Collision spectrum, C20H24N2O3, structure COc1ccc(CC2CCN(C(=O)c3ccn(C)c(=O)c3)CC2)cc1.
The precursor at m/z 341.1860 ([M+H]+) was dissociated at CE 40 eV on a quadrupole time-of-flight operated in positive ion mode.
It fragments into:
Abundant [30-100%]	108.045, 136.040, 341.187
Less abundant [5-30%]	109.052, 110.060, 121.065, 204.139
Collision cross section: 175.9
